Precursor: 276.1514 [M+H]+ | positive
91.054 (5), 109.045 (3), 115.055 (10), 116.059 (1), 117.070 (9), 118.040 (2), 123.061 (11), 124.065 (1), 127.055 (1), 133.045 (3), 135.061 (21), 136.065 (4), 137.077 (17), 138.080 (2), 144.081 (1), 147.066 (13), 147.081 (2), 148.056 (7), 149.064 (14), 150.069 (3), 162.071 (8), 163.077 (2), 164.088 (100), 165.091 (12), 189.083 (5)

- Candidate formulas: C12H19F2N3O2 (-1.5 ppm), C7H20ClF2N7 (+1.6 ppm), C15H18FN3O (+2.7 ppm); 13 CHNOPSFCl formulas within 10 ppm
- Proposed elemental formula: C15H18FN3O
- PRECURSOR_FORMULA: C15H19FN3O+
- Assign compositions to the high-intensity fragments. 164.088 C10H11FN+, 162.071 C10H9FN+, 149.064 C9H8FN+, 137.077 C9H10F+, 135.061 C9H8F+, 123.061 C8H8F+, 117.070 C9H9+, 115.055 C9H7+
- Functional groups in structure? tertiary amine; benzene ring; aryl fluoride
- Structure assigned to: 6-fluoro-2-{[5-(propan-2-yl)-1,2,4-oxadiazol-3-yl]methyl}-1,2,3,4-tetrahydroisoquinoline
- Annotation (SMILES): CC(C)c1nc(CN2CCc3cc(F)ccc3C2)no1
- Instrument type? Bruker timsTOF Pro 2
- Energy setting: 40 eV
- Collision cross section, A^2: 166.3
